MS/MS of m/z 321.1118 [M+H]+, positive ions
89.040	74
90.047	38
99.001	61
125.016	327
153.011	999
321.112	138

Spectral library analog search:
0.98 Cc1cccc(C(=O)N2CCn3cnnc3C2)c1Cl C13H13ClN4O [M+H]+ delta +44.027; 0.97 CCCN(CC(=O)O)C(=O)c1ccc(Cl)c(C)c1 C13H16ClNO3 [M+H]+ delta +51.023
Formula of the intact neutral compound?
C15H17ClN4O2
Annotated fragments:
153.011 C8H6ClO+; 125.016 C7H6Cl+; 89.040 C7H5+
Resolved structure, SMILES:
Cc1ccc(C(=O)N2CCC(n3cn[nH]c3=O)CC2)c(Cl)c1
Which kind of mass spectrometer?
Bruker timsTOF Pro 2
CE:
stepped 20/40/60 eV
CCS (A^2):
171.2
